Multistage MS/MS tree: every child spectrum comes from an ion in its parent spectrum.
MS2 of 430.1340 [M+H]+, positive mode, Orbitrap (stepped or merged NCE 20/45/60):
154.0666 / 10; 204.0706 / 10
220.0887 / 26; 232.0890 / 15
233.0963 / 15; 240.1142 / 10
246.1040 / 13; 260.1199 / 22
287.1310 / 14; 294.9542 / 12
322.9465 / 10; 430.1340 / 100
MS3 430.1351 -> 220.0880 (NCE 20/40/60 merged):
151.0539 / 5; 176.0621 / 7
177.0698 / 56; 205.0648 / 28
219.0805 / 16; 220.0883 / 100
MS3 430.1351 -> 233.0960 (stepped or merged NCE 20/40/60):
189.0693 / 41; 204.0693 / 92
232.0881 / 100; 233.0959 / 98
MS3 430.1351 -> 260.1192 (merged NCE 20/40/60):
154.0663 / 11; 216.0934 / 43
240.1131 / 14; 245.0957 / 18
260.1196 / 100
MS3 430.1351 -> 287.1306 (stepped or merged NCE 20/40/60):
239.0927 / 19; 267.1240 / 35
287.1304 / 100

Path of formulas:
C20H21FN5O3S+ -(C9H10N2O2S)-> C11H11FN3O+
C20H21FN5O3S+ -(C6H6N2O2S)-> C14H15FN3O+
C20H21FN5O3S+ -(C5H5NO2S)-> C15H16FN4O+
{"formula": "C20H20FN5O3S", "smiles": "COc1ccc(-c2ncnc(N3CCN(S(=O)(=O)c4cccnc4)CC3)c2F)cc1"}
